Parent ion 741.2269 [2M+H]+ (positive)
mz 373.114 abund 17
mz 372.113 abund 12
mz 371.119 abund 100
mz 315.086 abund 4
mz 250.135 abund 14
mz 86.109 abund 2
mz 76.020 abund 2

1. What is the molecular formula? C18H18N4O3S
2. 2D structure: CCC(=O)Nc1ccc(Nc2ncnc3ccc(S(C)(=O)=O)cc23)cc1
3. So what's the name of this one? N-{4-[(6-methanesulfonylquinazolin-4-yl)amino]phenyl}propanamide
4. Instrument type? Bruker timsTOF Pro 2
5. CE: 60 eV
6. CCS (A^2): 254.1
